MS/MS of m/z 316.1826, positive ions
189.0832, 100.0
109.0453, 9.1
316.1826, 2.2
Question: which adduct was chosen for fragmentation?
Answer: [M+H]+
Question: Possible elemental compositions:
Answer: C20H26ClN (-0.2 ppm), C15H23F2N3O2 (-1.6 ppm), C18H22FN3O (+2.0 ppm), C11H19F2N9 (+6.9 ppm), C15H26FN3OS (-8.7 ppm); 22 CHNOPSFCl formulas within 10 ppm
Question: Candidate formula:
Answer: C18H22FN3O
Question: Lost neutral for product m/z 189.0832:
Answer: C7H13NO
Question: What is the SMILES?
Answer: C12(CCC1)COCCN2Cc1cnn(Cc2ccc(F)cc2)c1
Question: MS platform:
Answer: Bruker timsTOF Pro 2
Question: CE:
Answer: 20 eV
Question: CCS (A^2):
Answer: 179.1
